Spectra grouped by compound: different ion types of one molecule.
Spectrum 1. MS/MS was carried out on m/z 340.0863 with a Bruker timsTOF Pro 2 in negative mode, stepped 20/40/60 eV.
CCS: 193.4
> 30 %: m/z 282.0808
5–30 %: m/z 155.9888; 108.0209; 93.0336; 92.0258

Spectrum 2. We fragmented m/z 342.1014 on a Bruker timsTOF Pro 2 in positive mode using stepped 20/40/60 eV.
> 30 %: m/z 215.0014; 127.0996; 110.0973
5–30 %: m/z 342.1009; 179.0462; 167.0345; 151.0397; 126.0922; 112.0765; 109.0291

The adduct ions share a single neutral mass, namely 341.0936 from 340.0863 as [M-H]-, 341.0941 from 342.1014 as [M+H]+.
Formula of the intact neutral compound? C15H19NO6S
Product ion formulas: from the [M+H]+ precursor, 215.0014 C8H7O5S+; 127.0996 C7H13NO+; 126.0922 C7H12NO+; 112.0765 C6H10NO+; 110.0973 C7H12N+
Identity: 2-[4-({2,2-dimethyl-3-oxabicyclo[3.1.0]hexan-1-yl}sulfamoyl)phenoxy]acetic acid
Structure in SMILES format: CC1(C)OCC2CC21NS(=O)(=O)c1ccc(OCC(=O)O)cc1
